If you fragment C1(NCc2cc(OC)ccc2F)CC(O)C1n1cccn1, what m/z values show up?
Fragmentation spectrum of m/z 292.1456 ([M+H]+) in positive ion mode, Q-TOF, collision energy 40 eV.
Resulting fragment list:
strong (>30%): 139.056
medium (5-30%): 91.054 109.045 111.056
weak (<5%): 83.029 96.037 124.032
CCS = 165.4
